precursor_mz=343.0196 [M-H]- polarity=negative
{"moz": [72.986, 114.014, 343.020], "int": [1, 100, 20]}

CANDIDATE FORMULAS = C13H14Cl2N4OS (+1.0 ppm), C11H16Cl2FN2O3P (+2.7 ppm), C18H10ClFO4 (+5.0 ppm), C12H15ClF2O5S (-8.1 ppm); 137 CHNOPSFCl formulas within 10 ppm
FORMULA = C13H14Cl2N4OS
FRAGMENTS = 114.014 C3H4N3S-
GROUPS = urea, benzene ring, aryl chloride
SMILES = Cc1nnc(NC(=O)NC(C)(C)c2ccc(Cl)c(Cl)c2)s1
NAME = 1-[2-(3,4-dichlorophenyl)propan-2-yl]-3-(5-methyl-1,3,4-thiadiazol-2-yl)urea
INSTRUMENT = Bruker timsTOF Pro 2
COLLISION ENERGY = 20 eV
CCS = 183.2
